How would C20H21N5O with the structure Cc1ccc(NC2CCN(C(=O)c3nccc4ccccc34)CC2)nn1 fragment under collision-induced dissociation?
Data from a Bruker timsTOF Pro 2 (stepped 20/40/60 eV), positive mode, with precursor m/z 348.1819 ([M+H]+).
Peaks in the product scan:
- MAJOR: 128.050 [C9H6N+],348.183 [C20H22N5O+]
- MODERATE: 110.072 [C5H8N3+],156.045 [C10H6NO+],239.119 [C15H15N2O+]
- MINOR: 101.039,130.064 [C9H8N+],185.071 [C11H9N2O+],265.109
Ion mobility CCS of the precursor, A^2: 181.2
